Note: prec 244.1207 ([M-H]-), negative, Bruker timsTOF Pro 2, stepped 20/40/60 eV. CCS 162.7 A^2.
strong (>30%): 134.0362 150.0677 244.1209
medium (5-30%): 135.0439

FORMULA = C12H15N5O
PRECURSOR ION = C12H14N5O-
RDBE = 8
SMILES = Cc1cnc(C(=O)Nc2cc(C(C)C)n[nH]2)cn1
